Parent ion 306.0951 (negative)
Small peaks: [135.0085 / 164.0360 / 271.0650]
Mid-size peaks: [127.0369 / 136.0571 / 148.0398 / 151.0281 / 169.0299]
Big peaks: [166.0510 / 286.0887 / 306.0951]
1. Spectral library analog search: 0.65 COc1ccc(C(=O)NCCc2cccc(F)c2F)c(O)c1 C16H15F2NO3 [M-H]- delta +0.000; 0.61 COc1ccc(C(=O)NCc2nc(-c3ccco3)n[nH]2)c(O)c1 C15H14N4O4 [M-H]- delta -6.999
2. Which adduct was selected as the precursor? [M-H]-
3. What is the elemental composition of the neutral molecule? C16H15F2NO3
4. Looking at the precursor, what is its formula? C16H14F2NO3-
5. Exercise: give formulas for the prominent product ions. 286.0887 C16H13FNO3-, 166.0510 C8H8NO3-, 136.0571 C8H7FN-
6. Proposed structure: COc1ccc(C(=O)NCCc2c(F)cccc2F)c(O)c1
7. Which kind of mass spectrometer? Bruker timsTOF Pro 2
8. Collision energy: 20 eV
9. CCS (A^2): 172.7
